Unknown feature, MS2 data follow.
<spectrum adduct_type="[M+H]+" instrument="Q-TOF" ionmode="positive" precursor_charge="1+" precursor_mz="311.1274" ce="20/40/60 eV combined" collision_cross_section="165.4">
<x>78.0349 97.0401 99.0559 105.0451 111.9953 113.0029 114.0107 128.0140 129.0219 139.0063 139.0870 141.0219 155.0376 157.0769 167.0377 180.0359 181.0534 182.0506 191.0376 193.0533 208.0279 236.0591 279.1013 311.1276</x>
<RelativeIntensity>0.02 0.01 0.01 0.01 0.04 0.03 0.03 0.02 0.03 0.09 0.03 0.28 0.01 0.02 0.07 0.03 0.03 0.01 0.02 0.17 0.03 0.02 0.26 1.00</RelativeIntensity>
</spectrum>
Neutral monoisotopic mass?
310.1197
Formula, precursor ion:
C14H20ClN4O2+
Fragmentation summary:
279.1013 C13H16ClN4O+, 193.0533 C10H10ClN2+, 141.0219 C6H6ClN2+
Ion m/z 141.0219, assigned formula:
C6H6ClN2+
Neutral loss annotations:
CH4O (methanol) to 279.1013
What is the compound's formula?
C14H19ClN4O2
Q: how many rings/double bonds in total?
7
Functional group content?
methoxy; aniline nitrogen; urea; pyridine; piperidine; aryl chloride
Propose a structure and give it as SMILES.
COCCN1C(=O)NC2CN(c3ccncc3Cl)CCC21
